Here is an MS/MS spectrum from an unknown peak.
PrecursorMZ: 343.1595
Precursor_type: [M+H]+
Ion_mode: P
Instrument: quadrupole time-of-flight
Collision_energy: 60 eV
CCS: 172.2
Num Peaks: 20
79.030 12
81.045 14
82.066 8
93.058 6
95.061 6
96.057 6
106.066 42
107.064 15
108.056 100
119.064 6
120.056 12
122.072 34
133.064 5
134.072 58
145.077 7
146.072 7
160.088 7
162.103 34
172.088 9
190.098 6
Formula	C18H22N4OS
Smiles	CSCc1ccc(NC(=O)C2CCN(c3cnccn3)CC2)cc1
Name	N-{4-[(methylsulfanyl)methyl]phenyl}-1-(pyrazin-2-yl)piperidine-4-carboxamide
